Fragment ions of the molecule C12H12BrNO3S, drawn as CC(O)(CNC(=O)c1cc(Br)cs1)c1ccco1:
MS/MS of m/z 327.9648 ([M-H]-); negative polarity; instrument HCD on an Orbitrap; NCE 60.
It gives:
> 30 %: 160.906,78.918,41.998
5–30 %: 70.029
≤ 5 %: 98.024,84.045
